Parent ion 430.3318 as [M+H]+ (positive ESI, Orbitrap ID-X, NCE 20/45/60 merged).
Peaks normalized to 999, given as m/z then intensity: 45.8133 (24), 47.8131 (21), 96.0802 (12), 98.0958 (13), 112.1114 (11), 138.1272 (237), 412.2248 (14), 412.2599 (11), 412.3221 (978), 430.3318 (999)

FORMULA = C27H43NO3
SMILES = CC1CCC2N(C1)CC1C3CC4C(CC(=O)C5CC(O)CCC54C)C3CCC1C2(C)O
NAME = Yubeinine
